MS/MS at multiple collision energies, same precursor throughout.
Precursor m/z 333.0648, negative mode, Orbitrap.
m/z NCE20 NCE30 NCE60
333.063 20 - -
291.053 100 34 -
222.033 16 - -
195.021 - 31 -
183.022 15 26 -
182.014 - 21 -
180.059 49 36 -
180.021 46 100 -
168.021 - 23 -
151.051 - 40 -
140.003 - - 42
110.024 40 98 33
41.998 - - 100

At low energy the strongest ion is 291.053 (C14H12ClN2O3-), but at high energy 41.998 (CNO-) outgrows it.
ADDUCT: [M-H]-
FRAGMENTS: 291.053 C14H12ClN2O3-, 222.033 C11H9ClNO2-, 195.021 C10H8ClO2-, 183.022 C9H8ClO2-, 182.014 C9H7ClO2-, 180.059 C10H11ClN-, 151.051 C7H7N2O2-, 110.024 C5H4NO2-
FORMULA: C16H15ClN2O4
SMILES: O=C(NCCN1Cc2cc(Cl)ccc2OCC1=O)c1ccoc1
